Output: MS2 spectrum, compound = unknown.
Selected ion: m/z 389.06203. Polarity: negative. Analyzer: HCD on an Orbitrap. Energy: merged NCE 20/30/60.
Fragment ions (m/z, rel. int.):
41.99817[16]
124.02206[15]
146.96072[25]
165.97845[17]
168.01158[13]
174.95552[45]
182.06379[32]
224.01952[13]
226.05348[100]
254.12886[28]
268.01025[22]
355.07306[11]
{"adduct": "[M-H]-", "formula": "C18H18N2O4S2", "smiles": "C(=O)(NC(=S)Nc1sc2c(c1C(=O)O)CC(C)(C)OC2)c1ccccc1"}
